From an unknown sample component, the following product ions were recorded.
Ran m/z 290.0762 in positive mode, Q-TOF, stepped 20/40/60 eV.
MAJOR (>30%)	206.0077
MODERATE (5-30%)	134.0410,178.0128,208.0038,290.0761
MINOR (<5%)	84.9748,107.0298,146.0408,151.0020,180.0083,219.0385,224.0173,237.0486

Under [M+H]+, neutral M equals 290.0762 - 1.0073 = 289.0689 Da.
Elemental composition C14H12FN3OS (+1.4 ppm, RDBE 10), picked from 44 formulas within 10 ppm.
Breaking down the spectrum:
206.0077 C10H5FNOS+, loss of C4H8N2
178.0128 C9H5FNS+, loss of C5H8N2O
Result: N-(2-cyanoethyl)-2-(2-fluorophenyl)-N-methyl-1,3-thiazole-4-carboxamide | C14H12FN3OS | CN(CCC#N)C(=O)c1csc(-c2ccccc2F)n1
